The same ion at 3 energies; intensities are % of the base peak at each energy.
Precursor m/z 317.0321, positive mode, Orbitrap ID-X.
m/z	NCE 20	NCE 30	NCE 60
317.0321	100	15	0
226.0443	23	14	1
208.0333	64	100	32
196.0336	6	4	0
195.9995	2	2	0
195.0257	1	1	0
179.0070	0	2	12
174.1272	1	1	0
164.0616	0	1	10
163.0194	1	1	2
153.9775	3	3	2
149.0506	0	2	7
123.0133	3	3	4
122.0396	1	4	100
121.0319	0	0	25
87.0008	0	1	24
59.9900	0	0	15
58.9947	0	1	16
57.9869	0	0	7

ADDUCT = [M+H]+
FRAGMENTS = 208.0333 C9H7FN3S+, 179.0070 C8H4FN2S+
FORMULA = C14H9FN4S2
SMILES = Fc1ccc(-c2nnc3n2N=C(c2cccs2)CS3)cc1
